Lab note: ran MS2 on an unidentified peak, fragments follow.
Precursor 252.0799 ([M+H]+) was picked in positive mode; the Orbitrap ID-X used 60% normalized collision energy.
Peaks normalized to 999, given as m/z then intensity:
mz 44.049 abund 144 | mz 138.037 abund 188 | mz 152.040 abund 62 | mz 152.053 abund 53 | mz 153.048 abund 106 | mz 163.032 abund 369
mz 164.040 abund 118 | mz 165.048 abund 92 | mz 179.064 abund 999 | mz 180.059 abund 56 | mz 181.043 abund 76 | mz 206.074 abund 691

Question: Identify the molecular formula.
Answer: C11H13N3O2S
Question: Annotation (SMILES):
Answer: Cc1sc2ncnc(NC(C)C(=O)O)c2c1C
